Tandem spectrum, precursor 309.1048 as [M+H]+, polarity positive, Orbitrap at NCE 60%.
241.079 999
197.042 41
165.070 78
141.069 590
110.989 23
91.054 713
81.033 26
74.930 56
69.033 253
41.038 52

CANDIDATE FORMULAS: C20H17ClO (+2.4 ppm), C18H16N2OS (-2.6 ppm), C9H15F2N6O2P (+4.2 ppm); 28 CHNOPSFCl formulas within 5 ppm
FORMULA: C18H16N2OS
FRAGMENTS: 241.079 C14H13N2S+; 141.069 C11H9+; 91.054 C7H7+; 69.033 C4H5O+; 41.038 C3H5+
DIAGNOSTIC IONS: 91.054 = benzyl/tropylium
GROUPS: amide; benzene ring; thiazole
SMILES: C1CC1C(=O)Nc1ncc(Cc2cccc3ccccc23)s1
